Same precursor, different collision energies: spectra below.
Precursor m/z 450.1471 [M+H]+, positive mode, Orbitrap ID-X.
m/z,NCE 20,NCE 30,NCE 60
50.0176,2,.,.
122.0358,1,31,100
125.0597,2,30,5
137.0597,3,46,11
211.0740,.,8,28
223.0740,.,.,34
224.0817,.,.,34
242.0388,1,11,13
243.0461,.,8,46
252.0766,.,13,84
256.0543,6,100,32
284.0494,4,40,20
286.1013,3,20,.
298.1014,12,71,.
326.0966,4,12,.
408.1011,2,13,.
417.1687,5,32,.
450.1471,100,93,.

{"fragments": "417.1687 C24H23N3O4+; 408.1011 C21H18N3O4S+; 326.0966 C17H16N3O2S+; 298.1014 C16H16N3OS+; 286.1013 C15H16N3OS+; 256.0543 C13H10N3OS+; 242.0388 C12H8N3OS+; 137.0597 C8H9O2+", "formula": "C24H23N3O4S", "smiles": "COc1ccccc1OCC(=O)Nc1ccc2c(c1)Sc1ncccc1C(=O)N2C(C)C"}
